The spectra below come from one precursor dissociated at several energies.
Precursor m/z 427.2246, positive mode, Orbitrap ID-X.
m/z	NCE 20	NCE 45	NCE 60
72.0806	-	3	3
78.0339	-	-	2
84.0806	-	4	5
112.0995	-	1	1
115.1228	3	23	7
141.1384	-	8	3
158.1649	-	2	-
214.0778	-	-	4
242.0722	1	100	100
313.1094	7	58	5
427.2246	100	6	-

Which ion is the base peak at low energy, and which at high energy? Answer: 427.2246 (C22H28FN6O2+) and 242.0722 (C13H9FN3O+), respectively.
Adduct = [M+H]+
Fragments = 313.1094 C16H14FN4O2+; 242.0722 C13H9FN3O+; 115.1228 C6H15N2+
Formula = C22H27FN6O2
Name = N-[2-(4-ETHYLPIPERAZIN-1-YL)ETHYL]-2-[3-(4-FLUOROPHENYL)-2-OXO-1H,2H,3H-IMIDAZO[4,5-B]PYRIDIN-1-YL]ACETAMIDE
Smiles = CCN1CCN(CCNC(=O)Cn2c(=O)n(-c3ccc(F)cc3)c3ncccc32)CC1
